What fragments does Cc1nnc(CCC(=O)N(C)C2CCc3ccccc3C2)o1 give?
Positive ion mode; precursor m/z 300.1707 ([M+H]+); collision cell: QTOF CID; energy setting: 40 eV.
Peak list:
large, over 30%: m/z 139.0507, 131.0861, 91.0548
medium, 5 to 30%: m/z 129.0703, 116.0625, 111.0558, 85.0404
small, up to 5%: m/z 152.0822, 115.0549, 110.0720
Collision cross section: 175.6
